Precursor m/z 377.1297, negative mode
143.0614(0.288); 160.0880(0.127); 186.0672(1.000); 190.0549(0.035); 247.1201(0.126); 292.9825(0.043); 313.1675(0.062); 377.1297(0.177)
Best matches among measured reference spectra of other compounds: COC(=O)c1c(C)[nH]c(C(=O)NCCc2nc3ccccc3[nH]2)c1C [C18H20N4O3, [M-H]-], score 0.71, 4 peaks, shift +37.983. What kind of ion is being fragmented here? [M-H]-. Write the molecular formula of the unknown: C17H22N4O4S. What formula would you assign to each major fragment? 313.1675 C17H21N4O2-; 247.1201 C12H15N4O2-; 190.0549 C7H12NO3S-; 186.0672 C10H8N3O-; 160.0880 C9H10N3-; 143.0614 C9H7N2-. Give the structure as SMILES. CC(NC(=O)N1CCOC2(CCS(=O)(=O)C2)C1)c1nc2ccccc2[nH]1. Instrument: Orbitrap ID-X. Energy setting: NCE 20.
